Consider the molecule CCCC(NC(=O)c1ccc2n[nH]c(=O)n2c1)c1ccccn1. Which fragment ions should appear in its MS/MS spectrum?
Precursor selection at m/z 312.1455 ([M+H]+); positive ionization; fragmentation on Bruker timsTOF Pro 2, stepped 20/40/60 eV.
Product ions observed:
No. | mz | rel. int.
1 | 78.0345 | 6
2 | 92.0502 | 11
3 | 93.0580 | 26
4 | 106.0294 | 3
5 | 106.0660 | 2
6 | 118.0661 | 16
7 | 119.0731 | 9
8 | 134.0359 | 14
9 | 134.0974 | 100
10 | 162.0309 | 30
11 | 179.0573 | 4
12 | 312.1458 | 53
Ion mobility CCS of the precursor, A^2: 179.2
